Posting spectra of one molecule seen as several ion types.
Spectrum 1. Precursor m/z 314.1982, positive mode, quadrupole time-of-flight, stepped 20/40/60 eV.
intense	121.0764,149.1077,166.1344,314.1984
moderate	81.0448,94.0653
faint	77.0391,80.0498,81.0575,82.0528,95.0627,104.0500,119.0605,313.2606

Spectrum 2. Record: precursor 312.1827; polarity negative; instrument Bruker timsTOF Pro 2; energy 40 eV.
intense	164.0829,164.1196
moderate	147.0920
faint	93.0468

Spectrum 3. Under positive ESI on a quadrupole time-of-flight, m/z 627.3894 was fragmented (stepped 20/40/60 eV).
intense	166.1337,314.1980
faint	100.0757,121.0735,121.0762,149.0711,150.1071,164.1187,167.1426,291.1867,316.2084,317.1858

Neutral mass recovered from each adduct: 313.1909 from 314.1982 as [M+H]+; 313.1900 from 312.1827 as [M-H]-; 313.1911 from 627.3894 as [2M+H]+.
- Identify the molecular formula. C17H23N5O
- Peak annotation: from the [M+H]+ precursor, 166.1344 C9H16N3+, 149.1077 C9H13N2+, 121.0764 C7H9N2+, 94.0653 C6H8N+, 81.0448 C4H5N2+
- SMILES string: O=C(C1CCc2[nH]ncc2C1)N1CCC(Cc2ncc[nH]2)CC1
